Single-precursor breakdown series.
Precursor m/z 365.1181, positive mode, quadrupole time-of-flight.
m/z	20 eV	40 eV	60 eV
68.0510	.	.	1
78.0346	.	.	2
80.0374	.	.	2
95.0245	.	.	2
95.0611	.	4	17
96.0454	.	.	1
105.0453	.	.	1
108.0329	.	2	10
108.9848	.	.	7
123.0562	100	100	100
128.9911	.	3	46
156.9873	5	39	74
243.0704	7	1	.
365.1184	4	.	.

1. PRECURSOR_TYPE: [M+H]+
2. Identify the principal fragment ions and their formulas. 128.9911 C6H3ClF+
3. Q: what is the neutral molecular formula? C17H18ClFN4O2
4. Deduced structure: CCc1[nH]ncc1C(=O)N1CCN(C(=O)c2ccc(F)cc2Cl)CC1
